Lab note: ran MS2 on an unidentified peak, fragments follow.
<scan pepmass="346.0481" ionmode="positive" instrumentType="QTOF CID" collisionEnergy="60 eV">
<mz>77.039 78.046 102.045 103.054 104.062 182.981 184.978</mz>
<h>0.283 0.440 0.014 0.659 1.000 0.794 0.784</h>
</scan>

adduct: [M+H]+
neutral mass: 345.0398
precursor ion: C14H21BrNO2S+
fragments: 182.981 C8H8Br+; 104.062 C8H8+; 103.054 C8H7+
diagnostic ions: 77.039 = phenyl
formula: C14H20BrNO2S
rdbe: 5
groups: secondary amine; benzene ring; aryl bromide
smiles: Cc1cc(CNCC2(CS(C)(=O)=O)CC2)ccc1Br
name: [(4-bromo-3-methylphenyl)methyl]({[1-(methanesulfonylmethyl)cyclopropyl]methyl})amine
